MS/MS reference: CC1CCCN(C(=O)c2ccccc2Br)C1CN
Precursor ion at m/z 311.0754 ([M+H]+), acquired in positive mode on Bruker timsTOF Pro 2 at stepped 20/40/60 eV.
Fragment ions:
strong (>30%): 311.076 [C14H20BrN2O+] 294.049 [C14H17BrNO+] 182.945 [C7H4BrO+] 154.950 [C6H4Br+]
medium (5-30%): 112.112 [C7H14N+]
